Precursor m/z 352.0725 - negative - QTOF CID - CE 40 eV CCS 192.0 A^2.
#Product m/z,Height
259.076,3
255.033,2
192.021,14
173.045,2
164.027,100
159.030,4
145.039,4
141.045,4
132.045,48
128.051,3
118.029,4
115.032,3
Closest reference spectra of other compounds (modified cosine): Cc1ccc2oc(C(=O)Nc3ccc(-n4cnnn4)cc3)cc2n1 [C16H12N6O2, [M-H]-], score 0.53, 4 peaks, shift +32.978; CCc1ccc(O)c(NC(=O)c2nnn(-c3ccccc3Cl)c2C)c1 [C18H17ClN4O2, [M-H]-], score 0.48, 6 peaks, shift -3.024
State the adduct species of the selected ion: [M-H]-
Neutral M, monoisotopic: 353.0792
What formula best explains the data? C16H12ClN7O
Q: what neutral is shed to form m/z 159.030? C9H8ClN3
Assigned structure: Cc1c(C(=O)Nc2ccc3[nH]nnc3c2)nnn1-c1ccccc1Cl
